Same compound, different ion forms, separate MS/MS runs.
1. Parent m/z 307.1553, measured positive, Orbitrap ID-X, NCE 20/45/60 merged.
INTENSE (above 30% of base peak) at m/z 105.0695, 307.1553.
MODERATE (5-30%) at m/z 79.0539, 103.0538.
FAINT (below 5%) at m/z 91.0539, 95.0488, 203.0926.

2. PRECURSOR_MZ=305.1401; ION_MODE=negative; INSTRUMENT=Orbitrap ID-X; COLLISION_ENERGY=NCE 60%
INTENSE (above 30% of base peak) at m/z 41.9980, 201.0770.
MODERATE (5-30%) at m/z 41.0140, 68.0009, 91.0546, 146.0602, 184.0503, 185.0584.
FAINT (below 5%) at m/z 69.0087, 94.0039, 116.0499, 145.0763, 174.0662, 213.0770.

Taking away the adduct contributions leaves 306.1480 from 307.1553 as [M+H]+; 306.1474 from 305.1401 as [M-H]-.
FORMULA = C18H18N4O
FRAGMENTS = from the [M+H]+ precursor, 105.0695 C8H9+; 103.0538 C8H7+; 79.0539 C6H7+
SMILES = n1[nH]c(NCCc2ccccc2)nc(=O)c1Cc1ccccc1
